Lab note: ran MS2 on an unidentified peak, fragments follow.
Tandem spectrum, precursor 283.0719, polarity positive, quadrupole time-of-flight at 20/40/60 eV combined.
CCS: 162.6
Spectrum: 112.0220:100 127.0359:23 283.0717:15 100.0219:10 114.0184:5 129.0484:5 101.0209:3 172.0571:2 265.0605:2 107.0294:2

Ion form [M+H]+; neutral M computed as 283.0719 - 1.0073 = 282.0646.
Formula: C13H12F2N2OS, +2.8 ppm, RDBE 8 (one of 46 candidates at 10 ppm).
My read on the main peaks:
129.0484 C5H9N2S+, loss of C8H4F2O
127.0359 C7H5F2+, loss of C6H8N2OS
112.0220 C5H6NS+, loss of C8H7F2NO
100.0219 C4H6NS+, loss of C9H7F2NO
Annotated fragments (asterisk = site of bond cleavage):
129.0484 *NCCc1nccs1
127.0359 *Cc1ccc(F)c(F)c1
112.0220 *CCc1nccs1
100.0219 *Cc1nccs1
Conclusion: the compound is C(CNC(=O)Cc1ccc(F)c(F)c1)c1nccs1, formula C13H12F2N2OS.
